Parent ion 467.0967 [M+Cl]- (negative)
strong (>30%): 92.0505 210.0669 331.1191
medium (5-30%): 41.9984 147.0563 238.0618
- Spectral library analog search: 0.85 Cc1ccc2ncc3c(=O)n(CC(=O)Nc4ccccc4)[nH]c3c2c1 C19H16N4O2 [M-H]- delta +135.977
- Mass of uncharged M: 432.1274
- Give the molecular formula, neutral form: C22H25ClN2O3S
- Which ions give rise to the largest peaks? 92.0505 C6H6N-; 41.9984 CNO-
- Assigned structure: CS(=O)(=O)N(Cc1ccccc1Cl)c1ccc(C(=O)NC2CC3CCC2C3)cc1
- Which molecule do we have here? N-bicyclo[2.2.1]hept-2-yl-4-[(2-chlorobenzyl)(methylsulfonyl)amino]benzamide
- MS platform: Orbitrap ID-X, MSn scans merged into one pseudo-MS2
- Which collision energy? stepped or merged NCE 15/20/40/60
